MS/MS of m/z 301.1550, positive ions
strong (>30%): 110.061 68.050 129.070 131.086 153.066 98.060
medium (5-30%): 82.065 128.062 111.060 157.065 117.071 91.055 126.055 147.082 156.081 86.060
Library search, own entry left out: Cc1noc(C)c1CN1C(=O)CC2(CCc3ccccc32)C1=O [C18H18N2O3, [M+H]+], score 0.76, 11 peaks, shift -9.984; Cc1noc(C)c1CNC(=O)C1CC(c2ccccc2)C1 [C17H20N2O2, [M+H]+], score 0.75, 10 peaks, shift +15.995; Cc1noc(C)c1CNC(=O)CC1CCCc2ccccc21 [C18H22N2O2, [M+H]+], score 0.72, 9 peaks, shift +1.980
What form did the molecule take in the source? [M+H]+
Composition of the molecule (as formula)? C17H20N2O3
Annotate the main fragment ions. 153.066 C7H9N2O2+; 131.086 C10H11+; 129.070 C10H9+; 128.062 C10H8+; 110.061 C6H8NO+; 98.060 C5H8NO+; 82.065 C5H8N+; 68.050 C4H6N+
In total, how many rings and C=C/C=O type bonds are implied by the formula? 9
Annotated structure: Cc1noc(C)c1CNC(=O)C1(O)CCc2ccccc2C1
Instrument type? Bruker timsTOF Pro 2
Energy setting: 40 eV
Collision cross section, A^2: 175.2
